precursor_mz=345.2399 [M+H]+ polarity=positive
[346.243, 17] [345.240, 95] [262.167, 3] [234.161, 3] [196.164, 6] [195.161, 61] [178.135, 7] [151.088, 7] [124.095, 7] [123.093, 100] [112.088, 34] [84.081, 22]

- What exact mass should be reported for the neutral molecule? 344.2325
- Formulas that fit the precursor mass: C10H30ClFN10 (-0.4 ppm), C18H28N6O (+0.5 ppm), C15H29FN6O2 (-2.8 ppm), C16H33N4O2P (-4.3 ppm), C20H34F2S (-6.7 ppm); 18 CHNOPSFCl formulas within 10 ppm
- Molecular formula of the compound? C18H28N6O
- Precursor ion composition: C18H29N6O+
- Motif-indicating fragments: 84.081 = tetrahydropyridinium (piperidine type)
- Propose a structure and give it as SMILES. Cc1nn(C)c(C)c1CC(=O)N1CCCCC1c1n[nH]c(C(C)C)n1
- Which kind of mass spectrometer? Bruker timsTOF Pro 2
- CE: 20/40/60 eV combined
- CCS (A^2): 189.9
